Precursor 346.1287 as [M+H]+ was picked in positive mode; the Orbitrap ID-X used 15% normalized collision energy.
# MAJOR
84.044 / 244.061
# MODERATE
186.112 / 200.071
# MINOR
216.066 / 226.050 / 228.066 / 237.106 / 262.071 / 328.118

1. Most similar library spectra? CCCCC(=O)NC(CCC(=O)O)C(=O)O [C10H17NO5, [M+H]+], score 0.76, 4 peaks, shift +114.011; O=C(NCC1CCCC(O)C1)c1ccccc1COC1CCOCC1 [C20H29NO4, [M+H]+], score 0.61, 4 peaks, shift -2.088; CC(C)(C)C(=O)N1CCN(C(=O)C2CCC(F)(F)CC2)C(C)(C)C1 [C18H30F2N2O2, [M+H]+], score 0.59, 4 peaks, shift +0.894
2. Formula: C18H19NO6
3. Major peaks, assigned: 328.118 C18H18NO5+; 244.061 C13H10NO4+; 228.066 C13H10NO3+; 200.071 C12H10NO2+; 186.112 C9H16NO3+; 84.044 C4H6NO+
4. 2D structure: CC1=C(C(=O)OCC2CCCO2)C2(O)C(=O)c3ccccc3C2(O)N1
